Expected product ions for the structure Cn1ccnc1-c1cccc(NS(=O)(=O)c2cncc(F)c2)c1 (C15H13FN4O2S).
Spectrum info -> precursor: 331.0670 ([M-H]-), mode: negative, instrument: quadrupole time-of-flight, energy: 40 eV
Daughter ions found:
m/z	Intensity
96.026	25
112.021	112
157.065	64
170.072	93
171.080	113
172.088	999
212.063	24
225.071	38
232.075	21
240.094	30
251.074	154
265.090	122
267.106	350
331.069	174
Ion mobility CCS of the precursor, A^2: 171.9
